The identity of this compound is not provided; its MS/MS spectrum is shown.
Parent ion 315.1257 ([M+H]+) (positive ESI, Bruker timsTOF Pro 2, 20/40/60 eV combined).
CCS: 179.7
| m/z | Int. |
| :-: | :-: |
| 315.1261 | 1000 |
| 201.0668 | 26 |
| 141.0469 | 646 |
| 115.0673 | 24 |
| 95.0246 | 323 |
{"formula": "C16H15FN4O2", "smiles": "Cc1ccc(-c2ncco2)cc1NC(=O)c1cnn(CCF)c1"}
